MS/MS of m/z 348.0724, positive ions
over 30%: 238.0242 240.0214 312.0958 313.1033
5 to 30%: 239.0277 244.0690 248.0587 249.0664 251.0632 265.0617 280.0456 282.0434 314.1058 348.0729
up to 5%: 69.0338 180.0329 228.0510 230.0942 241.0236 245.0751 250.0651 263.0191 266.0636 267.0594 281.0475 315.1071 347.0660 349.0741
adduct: [M+H]+
candidate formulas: C8H19FN5O3PS2 (+0.1 ppm), C14H13ClF3N3O2 (+0.8 ppm), C11H14ClF4N3O3 (-2.5 ppm), C18H7F2N5O (+9.4 ppm), C11H15FN5O3PS (+9.8 ppm); 96 CHNOPSFCl formulas within 10 ppm
formula: C14H13ClF3N3O2
groups: aniline nitrogen; benzene ring; trifluoromethyl; aryl chloride
smiles: FC(F)(F)COc1cc(Cl)ccc1NCc1noc(C2CC2)n1
instrument: Bruker timsTOF Pro 2
collision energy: 20 eV
ccs: 176.8
